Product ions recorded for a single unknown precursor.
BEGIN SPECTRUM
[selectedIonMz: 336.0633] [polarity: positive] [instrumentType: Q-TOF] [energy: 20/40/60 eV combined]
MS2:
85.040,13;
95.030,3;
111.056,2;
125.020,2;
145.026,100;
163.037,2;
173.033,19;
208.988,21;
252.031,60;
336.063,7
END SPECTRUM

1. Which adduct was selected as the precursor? [M+H]+
2. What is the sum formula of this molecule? C12H12F3N3O3S
3. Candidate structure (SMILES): Cc1noc(C(C)NS(=O)(=O)c2cccc(C(F)(F)F)c2)n1
